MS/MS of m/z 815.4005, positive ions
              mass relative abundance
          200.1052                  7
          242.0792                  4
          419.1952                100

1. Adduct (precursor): [2M+Na]+
2. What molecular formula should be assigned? C23H28N2O4
3. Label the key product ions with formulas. 419.1952 C23H28N2NaO4+; 242.0792 C12H13NNaO3+; 200.1052 C11H15NNaO+
4. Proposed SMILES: O=C(O)CCC(Cc1ccccc1)NC(=O)N1CCC(CO)(c2ccccc2)C1
5. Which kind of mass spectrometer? Bruker timsTOF Pro 2
6. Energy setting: 40 eV
7. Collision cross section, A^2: 283.7
